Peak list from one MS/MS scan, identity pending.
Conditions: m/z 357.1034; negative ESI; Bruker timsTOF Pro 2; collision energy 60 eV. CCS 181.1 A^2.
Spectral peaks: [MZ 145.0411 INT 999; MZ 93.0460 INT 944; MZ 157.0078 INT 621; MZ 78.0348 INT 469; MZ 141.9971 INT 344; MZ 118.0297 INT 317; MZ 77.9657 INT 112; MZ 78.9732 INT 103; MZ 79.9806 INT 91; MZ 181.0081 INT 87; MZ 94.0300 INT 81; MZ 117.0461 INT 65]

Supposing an [M-H]- ion, M works out to 357.1034 + 1.0073 = 358.1107 Da.
Tolerance 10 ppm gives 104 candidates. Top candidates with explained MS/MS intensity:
C14H19FN4O4S -1.2 ppm, 100%
C17H18N4O3S +2.0 ppm, 100%
C15H23N2O4PS -2.6 ppm, 100%
C16H23ClN2O3S -3.1 ppm, 100%
C13H17F2N6O2P -3.3 ppm, 100%
Rather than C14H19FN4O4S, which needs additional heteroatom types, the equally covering C17H18N4O3S is selected (+2.0 ppm, RDBE 11).
Product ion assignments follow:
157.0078 C5H5N2O2S-, loss of C12H12N2O
145.0411 C8H5N2O-, loss of C9H12N2O2S
141.9971 C5H4NO2S-, loss of C12H13N3O
118.0297 C7H4NO-, loss of C10H13N3O2S
78.9732 HNO2S-, loss of C17H16N3O
78.0348 C5H4N-, loss of C12H13N3O3S
77.9657 NO2S-, loss of C17H17N3O
Substructure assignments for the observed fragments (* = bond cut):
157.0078 *NS(=O)(=O)c1cccnc1
141.9971 *S(=O)(=O)c1cccnc1
78.9732 *NS(*)(=O)=O
77.9657 *NS(*)(=O)=O
Structure: O=C1CC(NS(=O)(=O)c2cccnc2)C(c2cccnc2)N1C1CC1 (C17H18N4O3S).
